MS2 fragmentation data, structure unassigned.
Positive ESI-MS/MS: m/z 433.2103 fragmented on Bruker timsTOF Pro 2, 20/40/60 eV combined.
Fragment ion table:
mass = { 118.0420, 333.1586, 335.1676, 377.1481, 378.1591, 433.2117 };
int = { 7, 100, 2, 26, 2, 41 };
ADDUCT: [M+Na]+
FORMULA: C24H30N2O4
SMILES: CC(C)(C)OC(=O)N1CCC(NC(=O)c2ccc(COc3ccccc3)cc2)CC1
